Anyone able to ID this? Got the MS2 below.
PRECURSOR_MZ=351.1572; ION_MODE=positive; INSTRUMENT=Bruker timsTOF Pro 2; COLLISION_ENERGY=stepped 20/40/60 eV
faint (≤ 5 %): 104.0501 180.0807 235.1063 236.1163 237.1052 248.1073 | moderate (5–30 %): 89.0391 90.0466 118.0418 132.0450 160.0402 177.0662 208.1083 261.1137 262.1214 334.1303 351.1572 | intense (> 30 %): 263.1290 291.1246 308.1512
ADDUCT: [M+H]+
FORMULA: C18H18N6O2
SMILES: Cc1nc(-c2cccc(NC(=O)c3ccc(CNC(N)=O)cc3)c2)n[nH]1
NAME: 4-[(carbamoylamino)methyl]-N-[3-(5-methyl-1H-1,2,4-triazol-3-yl)phenyl]benzamide
